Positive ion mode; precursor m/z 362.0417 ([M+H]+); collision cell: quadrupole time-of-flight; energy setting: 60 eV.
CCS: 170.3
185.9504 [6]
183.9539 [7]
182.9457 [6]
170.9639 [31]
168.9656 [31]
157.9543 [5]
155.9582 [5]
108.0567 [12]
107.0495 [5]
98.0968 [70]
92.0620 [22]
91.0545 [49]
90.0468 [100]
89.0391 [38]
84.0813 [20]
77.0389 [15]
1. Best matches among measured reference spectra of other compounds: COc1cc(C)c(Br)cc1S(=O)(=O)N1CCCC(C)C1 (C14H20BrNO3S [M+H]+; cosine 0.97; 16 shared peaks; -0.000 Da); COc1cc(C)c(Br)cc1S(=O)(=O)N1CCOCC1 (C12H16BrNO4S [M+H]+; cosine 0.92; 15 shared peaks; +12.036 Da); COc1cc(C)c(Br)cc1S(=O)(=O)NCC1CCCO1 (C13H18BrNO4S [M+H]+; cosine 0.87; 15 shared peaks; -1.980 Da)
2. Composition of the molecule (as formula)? C14H20BrNO3S
3. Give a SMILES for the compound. COc1cc(C)c(Br)cc1S(=O)(=O)N1CCC(C)CC1
